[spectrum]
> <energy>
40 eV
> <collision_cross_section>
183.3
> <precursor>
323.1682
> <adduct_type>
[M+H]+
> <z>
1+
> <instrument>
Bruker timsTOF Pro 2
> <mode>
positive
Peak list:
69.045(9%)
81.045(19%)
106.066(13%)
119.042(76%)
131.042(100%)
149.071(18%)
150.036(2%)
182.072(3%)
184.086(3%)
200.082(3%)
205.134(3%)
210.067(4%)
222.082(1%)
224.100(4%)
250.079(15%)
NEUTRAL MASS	322.1605
FORMULA	C16H20F2N4O
FRAGMENTS	250.079 C12H10F2N3O+; 224.100 C11H12F2N3+; 210.067 C12H8N3O+; 149.071 C8H9N2O+; 131.042 C5H5F2N2+; 119.042 C4H5F2N2+; 81.045 C4H5N2+; 69.045 C3H5N2+
SMILES	CC(C)(C)NC(=O)c1ccc(NCc2nccn2C(F)F)cc1
